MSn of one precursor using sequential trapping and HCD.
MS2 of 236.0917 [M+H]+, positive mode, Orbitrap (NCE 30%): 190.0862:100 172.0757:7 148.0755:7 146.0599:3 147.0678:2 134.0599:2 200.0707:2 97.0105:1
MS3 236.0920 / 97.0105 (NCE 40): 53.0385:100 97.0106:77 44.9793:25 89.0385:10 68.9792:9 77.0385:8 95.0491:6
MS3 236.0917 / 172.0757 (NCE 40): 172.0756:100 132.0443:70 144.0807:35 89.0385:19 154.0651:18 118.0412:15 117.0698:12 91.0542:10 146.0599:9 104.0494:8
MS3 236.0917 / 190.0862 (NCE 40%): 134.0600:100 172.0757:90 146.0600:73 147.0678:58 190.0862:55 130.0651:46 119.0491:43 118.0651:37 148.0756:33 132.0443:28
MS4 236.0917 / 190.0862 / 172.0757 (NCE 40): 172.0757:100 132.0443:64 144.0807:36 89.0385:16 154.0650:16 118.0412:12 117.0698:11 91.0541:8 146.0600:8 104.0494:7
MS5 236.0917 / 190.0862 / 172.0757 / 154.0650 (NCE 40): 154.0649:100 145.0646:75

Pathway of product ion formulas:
C12H14NO4+, minus CH4O3 gives C11H10NO+
C12H14NO4+, minus CH2O2 gives C11H12NO2+, minus H2O gives C11H10NO+, minus H2O gives C11H8N+
What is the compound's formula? C12H13NO4. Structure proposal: CC(O)(CN1Cc2ccccc2C1=O)C(=O)O.
